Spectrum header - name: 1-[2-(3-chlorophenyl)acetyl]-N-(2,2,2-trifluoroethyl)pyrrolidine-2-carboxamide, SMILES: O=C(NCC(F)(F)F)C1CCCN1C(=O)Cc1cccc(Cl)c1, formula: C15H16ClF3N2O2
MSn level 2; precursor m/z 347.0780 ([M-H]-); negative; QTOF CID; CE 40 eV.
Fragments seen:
195.075 100 C7H10F3N2O-
175.069 32 C7H9F2N2O-
150.995 10 C8H4ClO-
68.996 9 CF3-
135.056 4 C7H7N2O-
125.072 4 C6H9N2O-
86.004 3
98.022 3 C2H3F3N-
